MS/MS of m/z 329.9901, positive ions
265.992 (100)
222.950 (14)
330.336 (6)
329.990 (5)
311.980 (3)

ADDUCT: [M+H]+
NEUTRAL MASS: 328.9834
FORMULA: C11H12BrN3O2S
GROUPS: amide, pyridine, pyrazole, aryl bromide
SMILES: n12cc(C(=O)NCC[S+](C)[O-])ccc1c(Br)cn2
INSTRUMENT: Orbitrap ID-X
COLLISION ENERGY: NCE 15
